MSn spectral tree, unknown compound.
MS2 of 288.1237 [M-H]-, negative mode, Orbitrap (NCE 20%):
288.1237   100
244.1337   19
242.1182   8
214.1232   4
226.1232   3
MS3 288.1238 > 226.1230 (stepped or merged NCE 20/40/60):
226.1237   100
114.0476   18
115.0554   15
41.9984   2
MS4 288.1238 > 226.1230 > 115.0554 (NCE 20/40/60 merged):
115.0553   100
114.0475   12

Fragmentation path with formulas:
C16H18NO4- -(CH2O3)-> C15H16NO- -(C6H9NO)-> C9H7-
{"formula": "C16H19NO4", "smiles": "O=C(O)C1CCCCN1C(=O)c1cccc2c1COCC2"}
